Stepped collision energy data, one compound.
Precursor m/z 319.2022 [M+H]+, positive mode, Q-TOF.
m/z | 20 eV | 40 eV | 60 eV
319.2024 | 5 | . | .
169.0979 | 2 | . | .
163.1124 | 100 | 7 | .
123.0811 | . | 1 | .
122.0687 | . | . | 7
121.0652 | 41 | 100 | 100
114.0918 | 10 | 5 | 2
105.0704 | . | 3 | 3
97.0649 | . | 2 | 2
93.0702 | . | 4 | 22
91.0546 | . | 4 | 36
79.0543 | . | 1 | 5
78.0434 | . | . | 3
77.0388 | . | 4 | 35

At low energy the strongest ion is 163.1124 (C11H15O+), but at high energy 121.0652 (C8H9O+) outgrows it.
fragments: 163.1124 C11H15O+, 121.0652 C8H9O+, 93.0702 C7H9+, 91.0546 C7H7+, 77.0388 C6H5+
formula: C18H26N2O3
smiles: Cc1ccc(CNC(=O)NC2CC3CCC2O3)c(OC(C)C)c1
